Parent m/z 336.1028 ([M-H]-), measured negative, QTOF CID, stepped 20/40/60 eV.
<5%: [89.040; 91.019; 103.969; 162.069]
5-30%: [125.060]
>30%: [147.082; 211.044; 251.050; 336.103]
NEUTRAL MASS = 337.1096
PRECURSOR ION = C15H18N3O4S-
FRAGMENTS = 251.050 C11H11N2O3S-, 211.044 C10H11O3S-, 147.082 C10H11O-, 91.019 C6H3O-, 89.040 C7H5-
FORMULA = C15H19N3O4S
RDBE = 8
GROUPS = aniline nitrogen, sulfonamide, benzene ring
SMILES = n1nc(CCC)oc1NS(=O)(=O)c1cccc2c1OC(C)(C)C2
